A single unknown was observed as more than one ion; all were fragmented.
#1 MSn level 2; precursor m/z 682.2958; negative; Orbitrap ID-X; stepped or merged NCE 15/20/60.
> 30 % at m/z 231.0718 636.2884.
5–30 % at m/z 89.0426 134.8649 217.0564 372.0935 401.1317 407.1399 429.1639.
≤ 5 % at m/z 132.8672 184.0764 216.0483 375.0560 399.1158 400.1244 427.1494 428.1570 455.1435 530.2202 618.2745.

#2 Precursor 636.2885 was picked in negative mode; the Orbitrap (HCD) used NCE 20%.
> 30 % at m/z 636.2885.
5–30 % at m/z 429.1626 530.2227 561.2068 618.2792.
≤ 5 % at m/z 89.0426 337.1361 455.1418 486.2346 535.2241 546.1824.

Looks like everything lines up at 637.2976 from 682.2958 as [M+HCOO]-; 637.2958 from 636.2885 as [M-H]- neutral.
What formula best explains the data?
C38H43N3O4S
Which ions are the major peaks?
from the [M-H]- precursor, 618.2792 C38H40N3O3S-; 429.1626 C26H25N2O2S-; 89.0426 C4H9S-
In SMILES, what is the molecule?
c1(-c2ccc(OCC)nc2)ccc(Cn2c(CC(C)(C)C(=O)O)c(SC(C)(C)C)c3cc(OCc4ccc(C)cn4)ccc32)cc1
What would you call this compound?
Fiboflapon
